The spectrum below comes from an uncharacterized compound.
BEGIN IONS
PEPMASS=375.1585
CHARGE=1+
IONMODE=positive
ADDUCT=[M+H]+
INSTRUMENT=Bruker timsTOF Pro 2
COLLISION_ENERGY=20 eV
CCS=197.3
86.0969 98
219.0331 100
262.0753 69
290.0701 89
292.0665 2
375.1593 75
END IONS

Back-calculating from [M+H]+, 375.1585 - 1.0073 yields a neutral mass of 374.1512 Da.
98 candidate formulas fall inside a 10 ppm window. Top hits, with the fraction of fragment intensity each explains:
C16H26N2O6S +0.2 ppm, 99%
C14H20F2N6O4 -0.5 ppm, 99%
C19H23ClN4O2 +0.7 ppm, 99%
C12H23ClN10S -1.1 ppm, 99%
C14H24Cl2N8 +3.0 ppm, 99%
Candidates C19H23ClN4O2 and C14H24Cl2N8 share identical fragment coverage; final call C19H23ClN4O2 (+0.7 ppm, RDBE 10).
Product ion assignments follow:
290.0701 C14H13ClN3O2+, loss of piperidine (C5H11N)
262.0753 C13H13ClN3O+, loss of C6H11NO
219.0331 C11H8ClN2O+, loss of C8H16N2O
86.0969 C5H12N+, loss of C14H12ClN3O2
Proposed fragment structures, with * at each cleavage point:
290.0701 *C(=O)C(C)NC(=O)c1cnn(-c2ccccc2Cl)c1C
262.0753 *C(C)NC(=O)c1cnn(-c2ccccc2Cl)c1C
219.0331 *C(=O)c1cnn(-c2ccccc2Cl)c1C
86.0969 *N1CCCCC1
Record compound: 1-(2-chlorophenyl)-5-methyl-N-[1-oxo-1-(piperidin-1-yl)propan-2-yl]-1H-pyrazole-4-carboxamide [C19H23ClN4O2] O=C(C(C)NC(=O)c1cnn(-c2ccccc2Cl)c1C)N1CCCCC1
